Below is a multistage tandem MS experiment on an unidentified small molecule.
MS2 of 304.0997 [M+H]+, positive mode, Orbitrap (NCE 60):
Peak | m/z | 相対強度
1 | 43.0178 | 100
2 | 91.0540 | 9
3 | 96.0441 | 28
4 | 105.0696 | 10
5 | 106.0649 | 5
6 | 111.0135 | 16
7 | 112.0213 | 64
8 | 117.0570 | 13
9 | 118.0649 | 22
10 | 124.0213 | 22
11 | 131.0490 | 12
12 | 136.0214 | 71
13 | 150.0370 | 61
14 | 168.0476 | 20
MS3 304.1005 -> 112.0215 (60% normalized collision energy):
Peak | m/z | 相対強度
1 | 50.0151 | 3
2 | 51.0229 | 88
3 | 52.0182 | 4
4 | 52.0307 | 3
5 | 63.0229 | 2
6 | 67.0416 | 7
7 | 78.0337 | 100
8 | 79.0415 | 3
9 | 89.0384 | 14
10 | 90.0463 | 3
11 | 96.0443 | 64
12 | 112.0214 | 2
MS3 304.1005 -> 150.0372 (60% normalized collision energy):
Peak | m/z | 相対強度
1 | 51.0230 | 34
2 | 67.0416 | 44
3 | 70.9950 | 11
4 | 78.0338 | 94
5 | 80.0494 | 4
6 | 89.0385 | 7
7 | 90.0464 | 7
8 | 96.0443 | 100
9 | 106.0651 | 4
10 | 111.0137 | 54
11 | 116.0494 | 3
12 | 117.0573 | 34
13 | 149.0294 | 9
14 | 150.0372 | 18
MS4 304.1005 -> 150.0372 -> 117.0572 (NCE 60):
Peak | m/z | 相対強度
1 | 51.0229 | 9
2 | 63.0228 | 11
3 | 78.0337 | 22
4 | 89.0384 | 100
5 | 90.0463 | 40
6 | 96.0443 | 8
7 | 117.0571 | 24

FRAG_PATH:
C16H18NO3S+ -(C11H12O3)-> C5H6NS+
C16H18NO3S+ -(C8H10O3)-> C8H8NS+ -(HS)-> C8H7N+
- Which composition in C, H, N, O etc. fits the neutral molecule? C16H17NO3S
- Report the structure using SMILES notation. CC(=O)c1ccc(OCC(O)CSc2ccccn2)cc1
